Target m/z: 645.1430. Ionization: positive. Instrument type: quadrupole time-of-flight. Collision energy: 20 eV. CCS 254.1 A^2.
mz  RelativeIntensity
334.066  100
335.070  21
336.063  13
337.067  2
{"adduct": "[2M+Na]+", "formula": "C13H17N3O2S2"}
